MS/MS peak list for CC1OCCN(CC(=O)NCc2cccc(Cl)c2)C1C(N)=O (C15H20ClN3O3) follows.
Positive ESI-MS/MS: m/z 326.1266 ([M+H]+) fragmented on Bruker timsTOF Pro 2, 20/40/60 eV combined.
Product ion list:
84.0450 5
99.0684 6
100.0761 12
112.0766 69
125.0160 3
157.0982 4
281.1055 100
326.1271 6
CCS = 178.2
